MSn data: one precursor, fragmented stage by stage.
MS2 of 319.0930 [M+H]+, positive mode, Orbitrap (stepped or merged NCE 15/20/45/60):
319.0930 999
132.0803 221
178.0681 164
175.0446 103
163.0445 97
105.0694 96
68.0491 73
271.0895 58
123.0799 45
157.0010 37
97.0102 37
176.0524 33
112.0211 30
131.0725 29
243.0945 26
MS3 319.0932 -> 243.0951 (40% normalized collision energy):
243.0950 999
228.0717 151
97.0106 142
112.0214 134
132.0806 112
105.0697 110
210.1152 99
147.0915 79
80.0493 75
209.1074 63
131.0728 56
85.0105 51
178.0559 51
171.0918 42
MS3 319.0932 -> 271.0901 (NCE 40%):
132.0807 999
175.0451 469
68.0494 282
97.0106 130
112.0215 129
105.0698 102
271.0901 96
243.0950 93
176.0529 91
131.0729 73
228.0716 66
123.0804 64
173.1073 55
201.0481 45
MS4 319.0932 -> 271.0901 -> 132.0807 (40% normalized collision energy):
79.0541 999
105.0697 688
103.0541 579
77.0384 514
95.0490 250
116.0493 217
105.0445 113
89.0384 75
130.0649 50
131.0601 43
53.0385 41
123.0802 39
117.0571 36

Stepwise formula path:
C16H19N2OS2+ -(C2H4OS)-> C14H15N2S+
C16H19N2OS2+ -(CH4S)-> C15H15N2OS+
{"formula": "C16H18N2OS2", "smiles": "CSc1nc2c(c(=O)n1-c1cc(C)cc(C)c1)SC(C)C2"}
